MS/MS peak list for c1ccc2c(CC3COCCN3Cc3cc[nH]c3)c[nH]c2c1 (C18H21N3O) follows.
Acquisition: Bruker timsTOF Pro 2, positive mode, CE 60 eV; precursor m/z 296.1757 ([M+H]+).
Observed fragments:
78.035 (4) / 80.050 (100) / 86.061 (55) / 115.055 (3) / 117.058 (10) / 130.066 (22) / 132.081 (10)
Collision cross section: 166.5
